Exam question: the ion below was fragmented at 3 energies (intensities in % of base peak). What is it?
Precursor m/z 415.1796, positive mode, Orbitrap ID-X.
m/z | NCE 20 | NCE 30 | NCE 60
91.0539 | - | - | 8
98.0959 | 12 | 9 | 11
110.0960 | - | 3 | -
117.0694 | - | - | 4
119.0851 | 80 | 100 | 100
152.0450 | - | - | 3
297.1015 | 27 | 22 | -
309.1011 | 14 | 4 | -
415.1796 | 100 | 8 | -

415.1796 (C21H27N4O3S+) rules the low-energy spectrum, and 119.0851 (C9H11+) rules the high-energy one.
{"adduct": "[M+H]+", "fragments": "309.1011 C13H17N4O3S+, 297.1015 C12H17N4O3S+, 119.0851 C9H11+, 98.0959 C6H12N+", "formula": "C21H26N4O3S", "smiles": "Cc1ccc(C)c(Cn2nc3c(S(=O)(=O)N4CCCCCC4)cccn3c2=O)c1"}
